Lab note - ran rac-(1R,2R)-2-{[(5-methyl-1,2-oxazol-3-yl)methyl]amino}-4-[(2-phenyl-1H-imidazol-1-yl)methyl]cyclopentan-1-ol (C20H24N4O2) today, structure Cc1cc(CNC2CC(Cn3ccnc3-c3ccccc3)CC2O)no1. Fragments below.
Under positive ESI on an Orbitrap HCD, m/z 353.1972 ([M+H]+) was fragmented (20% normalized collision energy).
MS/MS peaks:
# intense, > 30 %
353.1970, 209.1285, 145.0760
# moderate, 5–30 %
126.0912, 270.1603
# faint, ≤ 5 %
191.1182
